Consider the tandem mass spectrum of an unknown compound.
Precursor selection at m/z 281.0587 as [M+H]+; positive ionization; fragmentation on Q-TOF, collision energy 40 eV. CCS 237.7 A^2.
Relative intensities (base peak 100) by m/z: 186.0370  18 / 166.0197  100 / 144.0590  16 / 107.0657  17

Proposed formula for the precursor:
C12H13N2O4S+
For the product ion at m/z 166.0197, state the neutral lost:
C5H7O3
Q: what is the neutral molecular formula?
C12H12N2O4S
Top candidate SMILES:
COc1ccc2nc(NC(=O)CCC(=O)O)sc2c1
